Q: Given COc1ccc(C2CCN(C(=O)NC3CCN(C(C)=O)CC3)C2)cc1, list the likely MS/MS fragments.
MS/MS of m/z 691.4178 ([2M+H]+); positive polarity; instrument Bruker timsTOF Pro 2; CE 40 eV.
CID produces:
**large [>30%]** 125.1076, 169.0972, 178.1233, 204.1026, 346.2130
**medium [5-30%]** 135.0442, 161.0965
CCS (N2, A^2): 269.6
